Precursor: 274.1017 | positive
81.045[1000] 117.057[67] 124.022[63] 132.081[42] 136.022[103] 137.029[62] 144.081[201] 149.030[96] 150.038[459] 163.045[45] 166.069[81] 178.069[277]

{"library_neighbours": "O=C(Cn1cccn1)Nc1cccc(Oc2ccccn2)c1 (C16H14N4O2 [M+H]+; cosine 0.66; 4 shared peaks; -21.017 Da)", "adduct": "[M+H]+", "candidate_formulas": "C9H10F3N7 (-2.0 ppm), C14H15N3OS (+3.1 ppm), C8H18Cl2FN5 (+7.7 ppm), C8H15ClF3N5 (-8.7 ppm); 27 CHNOPSFCl formulas within 10 ppm", "formula": "C14H15N3OS", "precursor_ion": "C14H16N3OS+", "fragments": "178.069 C10H12NS+, 150.038 C8H8NS+, 144.081 C10H10N+, 136.022 C7H6NS+, 81.045 C4H5N2+", "rdbe": "9", "smiles": "O=C(Cn1cccn1)N1CCCSc2ccccc21", "instrument": "Bruker timsTOF Pro 2", "collision_energy": "40 eV", "ccs": "158.8"}
